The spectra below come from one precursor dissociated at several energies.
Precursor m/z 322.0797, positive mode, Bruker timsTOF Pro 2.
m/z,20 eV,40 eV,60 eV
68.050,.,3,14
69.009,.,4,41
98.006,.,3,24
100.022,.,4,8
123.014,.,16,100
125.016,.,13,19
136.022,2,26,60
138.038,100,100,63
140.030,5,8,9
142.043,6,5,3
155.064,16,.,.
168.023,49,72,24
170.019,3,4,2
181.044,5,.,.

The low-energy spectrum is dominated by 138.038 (C7H8NS+), the high-energy spectrum by 123.014 (C6H5NS+).
1. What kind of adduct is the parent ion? [M+H]+
2. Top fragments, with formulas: 168.023 C6H6N3OS+; 155.064 C7H11N2S+; 138.038 C7H8NS+; 136.022 C7H6NS+; 125.016 C5H5N2S+; 123.014 C6H5NS+; 98.006 C4H4NS+; 68.050 C4H6N+
3. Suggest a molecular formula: C13H15N5OS2
4. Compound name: 3-[cyclopropyl(1,3-thiazol-2-yl)methyl]-1-(5-cyclopropyl-1,3,4-thiadiazol-2-yl)urea
5. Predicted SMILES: O=C(Nc1nnc(C2CC2)s1)NC(c1nccs1)C1CC1
